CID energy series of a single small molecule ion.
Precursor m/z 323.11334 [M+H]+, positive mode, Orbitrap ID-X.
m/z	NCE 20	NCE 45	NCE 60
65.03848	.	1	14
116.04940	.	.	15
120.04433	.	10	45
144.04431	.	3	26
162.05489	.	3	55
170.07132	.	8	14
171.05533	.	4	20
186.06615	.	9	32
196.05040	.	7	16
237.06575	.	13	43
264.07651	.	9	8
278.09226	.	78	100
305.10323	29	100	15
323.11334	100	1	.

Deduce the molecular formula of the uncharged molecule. C17H14N4O3. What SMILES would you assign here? O=C(O)c1ccccc1Nc1ccnc(Nc2cccc(O)c2)n1. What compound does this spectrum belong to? 4-anilinopyrimidine 8c.
